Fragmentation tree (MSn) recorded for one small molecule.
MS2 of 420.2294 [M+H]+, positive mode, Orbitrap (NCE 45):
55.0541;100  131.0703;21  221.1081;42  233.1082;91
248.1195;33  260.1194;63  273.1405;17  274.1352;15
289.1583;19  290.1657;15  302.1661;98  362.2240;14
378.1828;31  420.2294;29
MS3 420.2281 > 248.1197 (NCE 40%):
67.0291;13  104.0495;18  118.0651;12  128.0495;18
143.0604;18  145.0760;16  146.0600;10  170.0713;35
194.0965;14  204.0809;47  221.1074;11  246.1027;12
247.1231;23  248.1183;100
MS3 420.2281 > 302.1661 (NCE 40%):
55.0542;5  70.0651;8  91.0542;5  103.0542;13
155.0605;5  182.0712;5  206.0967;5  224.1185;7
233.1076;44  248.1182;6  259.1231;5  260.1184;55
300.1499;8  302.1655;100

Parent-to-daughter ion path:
C25H30N3O3+ -(C5H10O3)-> C20H20N3+
1. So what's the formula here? C25H29N3O3
2. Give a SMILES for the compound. CC(C)N(CCCCOCC(=O)O)c1cnc(-c2ccccc2)c(-c2ccccc2)n1
